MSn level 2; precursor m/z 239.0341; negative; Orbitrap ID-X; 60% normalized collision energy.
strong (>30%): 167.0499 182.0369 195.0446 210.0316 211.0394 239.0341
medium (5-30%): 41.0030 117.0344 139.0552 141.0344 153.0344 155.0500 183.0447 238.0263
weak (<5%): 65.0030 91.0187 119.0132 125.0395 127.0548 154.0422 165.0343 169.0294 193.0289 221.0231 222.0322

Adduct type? [M-H]-. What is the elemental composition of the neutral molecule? C14H8O4. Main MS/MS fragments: 211.0394 C13H7O3-; 210.0316 C13H6O3-; 195.0446 C13H7O2-; 182.0369 C12H6O2-; 167.0499 C12H7O-. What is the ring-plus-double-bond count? 11. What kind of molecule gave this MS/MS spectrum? Anthracenes / Anthraquinones. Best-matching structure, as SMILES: O=C1c2ccc(O)cc2C(=O)c2ccc(O)cc21. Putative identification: 2,6-Dihydroxyanthraquinone.
